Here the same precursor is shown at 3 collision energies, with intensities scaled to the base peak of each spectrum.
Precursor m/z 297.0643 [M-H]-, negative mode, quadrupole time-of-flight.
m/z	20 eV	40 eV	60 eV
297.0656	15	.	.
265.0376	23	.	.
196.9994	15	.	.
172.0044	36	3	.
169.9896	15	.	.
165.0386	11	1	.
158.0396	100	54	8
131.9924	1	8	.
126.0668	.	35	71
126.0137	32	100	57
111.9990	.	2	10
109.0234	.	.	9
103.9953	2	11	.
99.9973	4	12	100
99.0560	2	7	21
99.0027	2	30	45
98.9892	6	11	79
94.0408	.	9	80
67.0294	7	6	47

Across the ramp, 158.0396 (C5H8N3OS-) is the base peak at the low end and 99.9973 (C2H2N3S-) at the high end.
Can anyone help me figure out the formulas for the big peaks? 265.0376 C8H8F3N4OS-; 172.0044 C4H5F3NOS-; 169.9896 C4H3F3NOS-; 158.0396 C5H8N3OS-; 126.0668 C5H8N3O-; 103.9953 C3F2NO-; 99.9973 C2H2N3S-; 99.0027 C3H3N2S-
Deduce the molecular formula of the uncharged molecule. C9H13F3N4O2S
Can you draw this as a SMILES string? COCCn1cnnc1SCC(=O)NCC(F)(F)F
